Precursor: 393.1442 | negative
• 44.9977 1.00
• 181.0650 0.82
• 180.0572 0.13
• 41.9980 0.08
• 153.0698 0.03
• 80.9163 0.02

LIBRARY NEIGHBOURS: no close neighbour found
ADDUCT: [M+HCOO]-
NEUTRAL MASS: 348.1474
FORMULA: C21H20N2O3
FRAGMENTS: 181.0650 C13H9O-, 180.0572 C13H8O-, 41.9980 CNO-
RDBE: 13
GROUPS: amide, alcohol, benzene ring
SMILES: Cn1cccc1C(O)CNC(=O)C1c2ccccc2Oc2ccccc21
INSTRUMENT: Orbitrap ID-X
COLLISION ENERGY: NCE 60%
